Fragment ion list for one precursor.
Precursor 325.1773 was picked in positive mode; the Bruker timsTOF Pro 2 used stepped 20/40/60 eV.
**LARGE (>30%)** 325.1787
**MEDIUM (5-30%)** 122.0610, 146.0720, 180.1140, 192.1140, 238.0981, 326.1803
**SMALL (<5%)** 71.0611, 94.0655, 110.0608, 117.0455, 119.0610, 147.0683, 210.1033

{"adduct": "[M+H]+", "formula": "C17H20N6O", "smiles": "Cc1ccnc(N2CCC(c3cc(O)nc(N(C)C)n3)C2)c1C#N"}
